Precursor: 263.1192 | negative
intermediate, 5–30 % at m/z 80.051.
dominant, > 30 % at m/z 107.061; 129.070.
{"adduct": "[M-H]-", "formula": "C17H16N2O", "smiles": "Cc1cncc(NC(=O)C2C3Cc4ccccc4C32)c1", "instrument": "Bruker timsTOF Pro 2", "collision_energy": "60 eV", "ccs": "181.0"}
